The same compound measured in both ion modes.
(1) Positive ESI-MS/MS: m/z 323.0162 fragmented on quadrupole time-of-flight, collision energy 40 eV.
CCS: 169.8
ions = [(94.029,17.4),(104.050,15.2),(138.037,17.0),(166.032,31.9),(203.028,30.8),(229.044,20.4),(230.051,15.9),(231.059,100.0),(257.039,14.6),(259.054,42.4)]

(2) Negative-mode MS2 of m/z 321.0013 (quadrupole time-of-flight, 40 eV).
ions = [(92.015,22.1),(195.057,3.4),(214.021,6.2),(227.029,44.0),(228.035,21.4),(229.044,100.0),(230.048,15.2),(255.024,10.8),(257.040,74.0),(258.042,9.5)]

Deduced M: 322.0089 from 323.0162 as [M+H]+; 322.0086 from 321.0013 as [M-H]-.
Formula: C13H10N2O4S2
Fragments: from the [M-H]- precursor, 257.040 C13H9N2O2S-, 255.024 C13H7N2O2S-, 229.044 C12H9N2OS-, 227.029 C12H7N2OS-, 214.021 C11H6N2OS-
Smiles: O=c1[nH]c(-c2ccco2)nc2sc3c(c12)CCS(=O)(=O)C3
